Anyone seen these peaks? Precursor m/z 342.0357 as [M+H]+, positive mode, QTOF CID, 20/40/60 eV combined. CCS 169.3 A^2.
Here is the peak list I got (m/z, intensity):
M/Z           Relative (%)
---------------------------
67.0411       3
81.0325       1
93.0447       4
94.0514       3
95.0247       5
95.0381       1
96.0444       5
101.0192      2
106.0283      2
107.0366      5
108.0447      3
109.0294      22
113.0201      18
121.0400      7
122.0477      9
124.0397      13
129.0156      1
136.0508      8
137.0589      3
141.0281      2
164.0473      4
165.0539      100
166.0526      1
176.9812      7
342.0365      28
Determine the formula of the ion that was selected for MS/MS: C13H10F2N3O4S+
Key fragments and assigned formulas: 176.9812 C6H3F2O2S+, 136.0508 C6H6N3O+, 122.0477 C6H6N2O+, 121.0400 C6H5N2O+, 113.0201 C6H3F2+, 93.0447 C5H5N2+
Write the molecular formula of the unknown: C13H9F2N3O4S
Please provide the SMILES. c1(S(=O)(=O)Nc2nnc(-c3ccoc3C)o2)cc(F)ccc1F
